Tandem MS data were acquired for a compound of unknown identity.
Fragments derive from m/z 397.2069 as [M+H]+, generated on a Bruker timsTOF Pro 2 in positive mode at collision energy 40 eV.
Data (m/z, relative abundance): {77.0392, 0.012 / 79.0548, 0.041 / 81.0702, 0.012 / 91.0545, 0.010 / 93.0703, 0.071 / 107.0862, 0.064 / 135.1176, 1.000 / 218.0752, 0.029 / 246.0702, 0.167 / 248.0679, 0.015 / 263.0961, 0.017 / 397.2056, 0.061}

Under [M+H]+, neutral M equals 397.2069 - 1.0073 = 396.1996 Da.
Formula: C22H28N4OS, +3.1 ppm, RDBE 11 (one of 82 candidates at 10 ppm).
Proposed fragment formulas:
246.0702 C12H12N3OS+, loss of C10H17N
135.1176 C10H15+, loss of C12H14N4OS
107.0862 C8H11+, loss of C14H18N4OS
93.0703 C7H9+, loss of C15H20N4OS
79.0548 C6H7+, loss of C16H22N4OS
Suggested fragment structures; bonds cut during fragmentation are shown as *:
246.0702 *C(=O)CSc1nncn1-c1ccccc1CC
135.1176 *C12CC3CC(CC(C3)C1)C2
107.0862 *c1ccccc1CC
93.0703 *Cc1ccccc1*
Annotation: CCc1ccccc1-n1cnnc1SCC(=O)NC12CC3CC(CC(C3)C1)C2, C22H28N4OS
